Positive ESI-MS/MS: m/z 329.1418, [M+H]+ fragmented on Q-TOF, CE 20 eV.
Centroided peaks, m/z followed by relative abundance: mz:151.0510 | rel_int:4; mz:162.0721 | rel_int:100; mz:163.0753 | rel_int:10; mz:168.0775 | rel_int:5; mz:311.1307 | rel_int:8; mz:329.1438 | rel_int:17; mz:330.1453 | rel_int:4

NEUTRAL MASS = 328.1336
FORMULA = C17H17FN4O2
RDBE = 11
GROUPS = amide, benzene ring, indole, aryl fluoride
SMILES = Cc1n[nH]c(=O)c(C(=O)NCCc2c[nH]c3ccc(F)cc23)c1C
